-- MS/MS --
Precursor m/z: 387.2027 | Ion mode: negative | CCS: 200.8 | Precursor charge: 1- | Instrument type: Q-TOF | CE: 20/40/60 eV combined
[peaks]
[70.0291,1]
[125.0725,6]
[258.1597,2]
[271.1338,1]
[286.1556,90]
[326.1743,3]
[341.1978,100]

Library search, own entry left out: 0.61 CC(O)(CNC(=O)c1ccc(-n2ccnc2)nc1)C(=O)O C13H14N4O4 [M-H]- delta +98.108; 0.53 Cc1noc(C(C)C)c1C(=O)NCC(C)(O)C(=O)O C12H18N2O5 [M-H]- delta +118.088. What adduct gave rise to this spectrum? [M+HCOO]-. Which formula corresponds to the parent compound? C19H26N4O2. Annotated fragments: 341.1978 C19H25N4O2-, 286.1556 C16H20N3O2-, 125.0725 C6H9N2O-. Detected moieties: tertiary amine; urea; benzene ring; pyrrolidine. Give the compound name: 1-(1-benzyl-4-methylpyrrolidin-3-yl)-3-(3-ethyl-5-methyl-1,2-oxazol-4-yl)urea. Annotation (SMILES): CCc1noc(C)c1NC(=O)NC1CN(Cc2ccccc2)CC1C.
